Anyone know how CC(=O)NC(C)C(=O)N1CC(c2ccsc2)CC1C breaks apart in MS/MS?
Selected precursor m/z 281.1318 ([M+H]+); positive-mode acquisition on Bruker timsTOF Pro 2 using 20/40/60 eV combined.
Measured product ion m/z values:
mass 86.060 | rel 8 | ion C4H8NO+; mass 97.011 | rel 11 | ion C5H5S+; mass 99.026 | rel 2 | ion C5H7S+; mass 114.055 | rel 7 | ion C5H8NO2+; mass 126.038 | rel 6 | ion C6H8NS+; mass 151.057 | rel 6 | ion C9H11S+; mass 168.085 | rel 100 | ion C9H14NS+; mass 239.120 | rel 2 | ion C12H19N2OS+
Collision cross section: 166.1
